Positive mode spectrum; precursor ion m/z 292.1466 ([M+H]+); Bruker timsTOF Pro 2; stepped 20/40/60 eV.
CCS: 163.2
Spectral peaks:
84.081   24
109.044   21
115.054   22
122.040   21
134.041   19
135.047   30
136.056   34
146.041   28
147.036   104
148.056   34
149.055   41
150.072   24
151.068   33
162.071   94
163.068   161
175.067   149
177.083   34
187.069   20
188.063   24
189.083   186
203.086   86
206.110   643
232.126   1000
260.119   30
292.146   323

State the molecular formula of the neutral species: C15H18FN3O2. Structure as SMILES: COC(C)C(=O)N1CCN(c2cccc(F)c2C#N)CC1.
